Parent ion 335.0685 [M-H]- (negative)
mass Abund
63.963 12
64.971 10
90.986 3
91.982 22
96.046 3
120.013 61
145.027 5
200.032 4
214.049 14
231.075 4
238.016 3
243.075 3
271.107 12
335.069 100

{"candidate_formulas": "C15H13FN2O6 (0.0 ppm), C13H15F3N2O3S (+0.7 ppm), C11H17F5N2S2 (+1.3 ppm), C8H19ClF2N6S2 (-3.4 ppm), C10H22ClO8P (+5.0 ppm); 106 CHNOPSFCl formulas within 10 ppm", "formula": "C13H15F3N2O3S", "precursor_ion": "C13H14F3N2O3S-", "fragments": "271.107 C13H14F3N2O-, 214.049 C10H7F3NO-, 200.032 C9H5F3NO-, 145.027 C7H4F3-, 120.013 C3H6NO2S-, 91.982 CH2NO2S-, 64.971 HO2S-, 63.963 O2S-", "smiles": "O=C(CN1CCCS1(=O)=O)NCc1ccc(C(F)(F)F)cc1", "instrument": "Bruker timsTOF Pro 2", "collision_energy": "stepped 20/40/60 eV", "ccs": "172.3"}
